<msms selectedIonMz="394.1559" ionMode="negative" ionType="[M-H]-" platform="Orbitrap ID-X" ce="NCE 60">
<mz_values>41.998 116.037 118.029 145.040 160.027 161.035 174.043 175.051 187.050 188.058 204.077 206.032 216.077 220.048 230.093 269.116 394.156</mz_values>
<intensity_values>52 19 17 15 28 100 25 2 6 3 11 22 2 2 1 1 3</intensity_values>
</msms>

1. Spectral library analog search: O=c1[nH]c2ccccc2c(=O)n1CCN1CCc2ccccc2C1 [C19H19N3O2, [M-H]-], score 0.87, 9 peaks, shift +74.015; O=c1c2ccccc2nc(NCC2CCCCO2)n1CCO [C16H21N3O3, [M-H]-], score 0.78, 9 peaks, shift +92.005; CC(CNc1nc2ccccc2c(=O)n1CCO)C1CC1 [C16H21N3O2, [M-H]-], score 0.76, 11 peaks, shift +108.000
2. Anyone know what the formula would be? C22H22FN3O3
3. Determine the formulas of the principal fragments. 204.077 C10H10N3O2-; 187.050 C10H7N2O2-; 174.043 C9H6N2O2-; 161.035 C8H5N2O2-; 160.027 C8H4N2O2-; 145.040 C8H5N2O-; 116.037 C7H4N2-; 41.998 CNO-
4. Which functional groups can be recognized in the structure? ketone, tertiary amine, benzene ring, piperidine, pyrimidine, aryl fluoride
5. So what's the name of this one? Ketanserin
6. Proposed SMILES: O=C(c1ccc(F)cc1)C1CCN(CCn2c(=O)[nH]c3ccccc3c2=O)CC1
